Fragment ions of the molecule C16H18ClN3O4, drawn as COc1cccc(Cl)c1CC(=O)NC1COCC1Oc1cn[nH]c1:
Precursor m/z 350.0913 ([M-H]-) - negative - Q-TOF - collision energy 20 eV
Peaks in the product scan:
- LARGE (>30%): 194.057 [C8H8N3O3-], 350.092 [C16H17ClN3O4-]
- MEDIUM (5-30%): 82.017, 140.003, 141.011 [C7H6ClO-], 151.051 [C7H7N2O2-], 155.027 [C8H8ClO-], 166.990 [C8H4ClO2-], 168.078 [C7H10N3O2-], 182.094 [C8H12N3O2-], 252.043 [C12H11ClNO3-]
- SMALL (<5%): 109.040 [C5H5N2O-], 138.056 [C7H8NO2-], 139.051 [C6H7N2O2-], 164.047 [C7H6N3O2-], 166.007 [C8H5ClNO-], 234.031, 318.065 [C15H13ClN3O3-]
Collision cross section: 174.9
